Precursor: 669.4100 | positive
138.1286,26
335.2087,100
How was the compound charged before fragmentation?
[2M+H]+
Give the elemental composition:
C17H26N4O3
Canonical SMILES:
C12CCCCC1C(C(=O)NCc1cn(CC)c(=O)[nH]c1=O)NCC2
Instrument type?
Bruker timsTOF Pro 2
Energy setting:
stepped 20/40/60 eV
CCS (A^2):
251.1
